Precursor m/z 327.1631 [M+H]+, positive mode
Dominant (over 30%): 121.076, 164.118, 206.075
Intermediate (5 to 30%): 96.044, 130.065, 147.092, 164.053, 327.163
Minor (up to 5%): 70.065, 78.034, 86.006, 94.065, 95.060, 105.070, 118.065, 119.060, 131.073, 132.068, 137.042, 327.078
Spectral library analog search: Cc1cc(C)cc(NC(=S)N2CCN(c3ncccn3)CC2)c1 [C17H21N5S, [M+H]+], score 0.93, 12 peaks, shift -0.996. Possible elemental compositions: C15H20F2N4O2 (+1.2 ppm), C14H27FO5S (-1.5 ppm), C18H22N4S (-2.1 ppm), C12H21F3N4O3 (-2.3 ppm), C14H25ClF2N2O2 (-4.4 ppm); 18 CHNOPSFCl formulas within 5 ppm. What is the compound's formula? C18H22N4S. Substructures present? aniline nitrogen, benzene ring, pyridine, piperazine. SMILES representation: Cc1ccc(NC(=S)N2CCN(c3ccccn3)CC2)c(C)c1. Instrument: Orbitrap ID-X. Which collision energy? merged NCE 15/20/60.
